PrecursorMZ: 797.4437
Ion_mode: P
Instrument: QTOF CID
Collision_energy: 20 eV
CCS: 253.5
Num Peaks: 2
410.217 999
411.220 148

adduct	[2M+Na]+
formula	C20H29N5O3
fragments	410.217 C20H29N5NaO3+
